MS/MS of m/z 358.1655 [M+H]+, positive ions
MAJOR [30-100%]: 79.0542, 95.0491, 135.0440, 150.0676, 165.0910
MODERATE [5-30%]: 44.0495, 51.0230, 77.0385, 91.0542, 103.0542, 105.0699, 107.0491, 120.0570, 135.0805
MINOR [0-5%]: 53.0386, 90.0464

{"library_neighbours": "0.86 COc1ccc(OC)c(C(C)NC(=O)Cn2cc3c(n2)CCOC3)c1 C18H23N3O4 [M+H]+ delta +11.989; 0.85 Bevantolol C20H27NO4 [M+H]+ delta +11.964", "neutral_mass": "357.1576", "formula": "C20H23NO5", "smiles": "O=C(CCc1ccc(C(=O)O)cc1)NC(C)c1cc(OC)ccc1OC", "name": "4-(2-{[1-(2,5-dimethoxyphenyl)ethyl]carbamoyl}ethyl)benzoic acid", "instrument": "Orbitrap ID-X, MSn scans merged into one pseudo-MS2", "collision_energy": "NCE 15/20/40/60 merged"}
